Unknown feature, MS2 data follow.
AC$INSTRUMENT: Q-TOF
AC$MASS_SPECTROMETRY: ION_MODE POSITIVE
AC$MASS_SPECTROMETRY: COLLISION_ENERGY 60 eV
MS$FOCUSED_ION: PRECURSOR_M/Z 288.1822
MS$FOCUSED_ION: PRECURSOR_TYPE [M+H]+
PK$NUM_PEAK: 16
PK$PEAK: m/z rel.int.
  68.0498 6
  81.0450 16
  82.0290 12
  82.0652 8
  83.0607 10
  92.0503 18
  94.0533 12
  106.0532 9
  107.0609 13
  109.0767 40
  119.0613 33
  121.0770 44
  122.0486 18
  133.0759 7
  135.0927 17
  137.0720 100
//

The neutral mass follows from [M+H]+ as 288.1822 - 1.0073 = 287.1749 Da.
9 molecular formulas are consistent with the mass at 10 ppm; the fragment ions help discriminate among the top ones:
C15H21N5O +1.1 ppm, 98%
C12H22FN5O2 -2.9 ppm, 89%
C13H26N3O2P -4.7 ppm, 89%
Formula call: C15H21N5O | +1.1 ppm | RDBE 8
Which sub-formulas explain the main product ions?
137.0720 C7H9N2O+, loss of C8H13N3
135.0927 C8H11N2+, loss of C7H11N3O
121.0770 C7H9N2+, loss of C8H13N3O
119.0613 C7H7N2+, loss of C8H15N3O
109.0767 C6H9N2+, loss of C9H13N3O
107.0609 C6H7N2+, loss of C9H15N3O
92.0503 C6H6N+, loss of C9H16N4O
82.0290 C4H4NO+, loss of C11H18N4
81.0450 C4H5N2+, loss of C11H17N3O
Solution: 3-ethyl-N-({5H,6H,7H,8H-imidazo[1,2-a]pyridin-7-yl}methyl)-1-methyl-1H-pyrazole-4-carboxamide (C15H21N5O), SMILES CCc1nn(C)cc1C(=O)NCC1CCn2ccnc2C1.
